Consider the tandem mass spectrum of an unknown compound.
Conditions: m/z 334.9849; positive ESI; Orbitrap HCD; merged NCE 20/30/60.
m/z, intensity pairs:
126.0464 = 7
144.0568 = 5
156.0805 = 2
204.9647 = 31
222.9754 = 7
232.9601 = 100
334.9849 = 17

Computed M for [M+H]+: 334.9849 - 1.0073 = 333.9776
Elemental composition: C14H11BrN2OS, +0.2 ppm, RDBE 10.
Fragment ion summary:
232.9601 C11H6BrO+, loss of C3H6N2S
204.9647 C10H6Br+, loss of C4H6N2OS
126.0464 C10H6+, loss of C4H6BrN2OS
Matched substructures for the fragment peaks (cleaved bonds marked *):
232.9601 *C(=O)c1cccc2c(Br)cccc12
204.9647 *c1cccc2c(Br)cccc12
126.0464 *c1cccc2c(*)cccc12
Everything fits S1CCN=C1NC(=O)c1cccc2c(Br)cccc12, a C14H11BrN2OS molecule.
